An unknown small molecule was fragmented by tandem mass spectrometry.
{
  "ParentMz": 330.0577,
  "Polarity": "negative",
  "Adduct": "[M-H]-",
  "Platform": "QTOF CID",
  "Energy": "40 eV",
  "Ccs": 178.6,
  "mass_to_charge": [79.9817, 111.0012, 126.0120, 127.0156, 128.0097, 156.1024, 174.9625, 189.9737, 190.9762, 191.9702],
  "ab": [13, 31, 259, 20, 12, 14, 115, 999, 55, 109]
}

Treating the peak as [M-H]- leaves a neutral of 330.0577 + 1.0073 = 331.0650 Da.
Entry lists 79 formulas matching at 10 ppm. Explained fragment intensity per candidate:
C9H15F2N3O6S 0.0 ppm, 100%
C14H18ClNO4S +1.4 ppm, 100%
C8H13F3N5O4P -2.3 ppm, 100%
C12H17N3O4S2 -3.2 ppm, 100%
On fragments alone C14H18ClNO4S and C12H17N3O4S2 are a draw. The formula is C14H18ClNO4S (+1.4 ppm, RDBE 6).
Which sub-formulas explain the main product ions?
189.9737 C6H5ClNO2S-, loss of C8H12O2
174.9625 C6H4ClO2S-, loss of C8H13NO2
111.0012 C6H4Cl-, loss of C8H13NO4S
Substructures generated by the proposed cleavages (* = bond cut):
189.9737 *NS(=O)(=O)c1ccc(Cl)cc1
174.9625 *S(=O)(=O)c1ccc(Cl)cc1
111.0012 *c1ccc(Cl)cc1
Candidate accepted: O=C(O)C1CCC(CNS(=O)(=O)c2ccc(Cl)cc2)CC1, C14H18ClNO4S.
